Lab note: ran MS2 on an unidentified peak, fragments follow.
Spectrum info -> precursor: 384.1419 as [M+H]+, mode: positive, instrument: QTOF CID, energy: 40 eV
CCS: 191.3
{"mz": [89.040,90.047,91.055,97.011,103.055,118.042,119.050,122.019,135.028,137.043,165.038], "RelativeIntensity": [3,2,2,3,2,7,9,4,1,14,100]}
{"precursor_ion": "C17H26N3O3S2+", "formula": "C17H25N3O3S2", "rdbe": "7", "groups": "amide; sulfonamide; thioether; benzene ring; piperazine; pyrrolidine", "name": "1-{3-[(methylsulfanyl)methyl]benzoyl}-4-(pyrrolidine-1-sulfonyl)piperazine", "smiles": "S(=O)(=O)(N1CCCC1)N1CCN(C(=O)c2cccc(CSC)c2)CC1"}
